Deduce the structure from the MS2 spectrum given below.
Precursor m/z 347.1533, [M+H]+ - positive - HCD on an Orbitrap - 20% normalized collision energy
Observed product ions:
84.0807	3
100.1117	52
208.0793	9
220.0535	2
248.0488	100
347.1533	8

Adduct [M+H]+ -> M = 347.1533 - 1.0073 = 346.1460 Da
Exam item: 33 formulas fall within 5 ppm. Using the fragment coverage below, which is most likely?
C17H22N4O2S -0.9 ppm, 100%
C11H21F3N4O5 -1.1 ppm, 100%
C12H23ClN8S +1.5 ppm, 100%
C9H24ClFN8OS -1.8 ppm, 100%
C11H28Cl2N6S -3.7 ppm, 99%
Tie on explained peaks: C17H22N4O2S vs C11H21F3N4O5. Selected C17H22N4O2S at -0.9 ppm, RDBE 9.
Explained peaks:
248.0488 C11H10N3O2S+, loss of C6H13N
100.1117 C6H14N+, loss of C11H9N3O2S
Annotation: CCc1nc2sc(C(c3ccco3)N3CCCC(C)C3)c(O)n2n1, C17H22N4O2S
